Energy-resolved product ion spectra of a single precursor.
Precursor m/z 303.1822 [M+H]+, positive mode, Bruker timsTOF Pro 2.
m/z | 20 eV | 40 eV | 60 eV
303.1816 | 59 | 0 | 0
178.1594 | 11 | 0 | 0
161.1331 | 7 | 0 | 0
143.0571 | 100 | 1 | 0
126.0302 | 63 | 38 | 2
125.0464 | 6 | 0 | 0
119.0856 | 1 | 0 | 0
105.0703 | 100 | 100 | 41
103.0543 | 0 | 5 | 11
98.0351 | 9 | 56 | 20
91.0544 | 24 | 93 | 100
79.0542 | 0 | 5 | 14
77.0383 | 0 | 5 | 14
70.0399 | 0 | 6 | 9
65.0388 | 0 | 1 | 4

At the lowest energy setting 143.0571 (C4H7N4O2+) is the base peak; at the highest, 91.0544 (C7H7+) is.
1. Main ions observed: 178.1594 C12H20N+, 143.0571 C4H7N4O2+, 126.0302 C4H4N3O2+, 105.0703 C8H9+, 103.0543 C8H7+, 98.0351 C3H4N3O+, 91.0544 C7H7+, 79.0542 C6H7+
2. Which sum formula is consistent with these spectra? C16H22N4O2
3. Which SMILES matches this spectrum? CC(C)(C)C(Cc1ccccc1)NC(=O)Cn1cn[nH]c1=O
